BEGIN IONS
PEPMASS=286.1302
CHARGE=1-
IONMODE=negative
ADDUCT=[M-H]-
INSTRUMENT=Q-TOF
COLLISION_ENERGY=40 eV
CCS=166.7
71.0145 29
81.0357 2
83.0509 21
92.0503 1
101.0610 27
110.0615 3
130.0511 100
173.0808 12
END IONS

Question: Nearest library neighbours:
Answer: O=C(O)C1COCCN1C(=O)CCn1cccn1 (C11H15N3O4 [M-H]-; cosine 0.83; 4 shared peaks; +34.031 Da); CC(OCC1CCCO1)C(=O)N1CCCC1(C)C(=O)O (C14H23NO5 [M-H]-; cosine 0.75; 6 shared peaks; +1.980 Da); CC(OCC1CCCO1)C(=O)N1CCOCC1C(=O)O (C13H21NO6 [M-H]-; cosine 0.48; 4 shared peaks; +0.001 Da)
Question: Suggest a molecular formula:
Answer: C13H21NO6
Question: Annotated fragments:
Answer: 130.0511 C5H8NO3-, 101.0610 C5H9O2-, 71.0145 C3H3O2-
Question: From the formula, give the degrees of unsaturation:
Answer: 4
Question: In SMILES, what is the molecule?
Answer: O=C(O)C1COCCN1C(=O)CCOCC1CCCO1
